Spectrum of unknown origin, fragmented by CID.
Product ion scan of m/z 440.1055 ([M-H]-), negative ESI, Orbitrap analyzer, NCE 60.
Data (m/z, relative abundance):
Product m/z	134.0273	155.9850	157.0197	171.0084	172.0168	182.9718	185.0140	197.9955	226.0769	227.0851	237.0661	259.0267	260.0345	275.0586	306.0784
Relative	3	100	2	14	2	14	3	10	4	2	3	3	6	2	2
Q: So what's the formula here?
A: C19H24ClN3O5S
Q: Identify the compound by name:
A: N-(5-CHLORO-2,4-DIMETHOXYPHENYL)-3,5-DIMETHYL-4-(PYRROLIDINE-1-SULFONYL)-1H-PYRROLE-2-CARBOXAMIDE
Q: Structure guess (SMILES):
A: COc1cc(OC)c(NC(=O)c2[nH]c(C)c(S(=O)(=O)N3CCCC3)c2C)cc1Cl
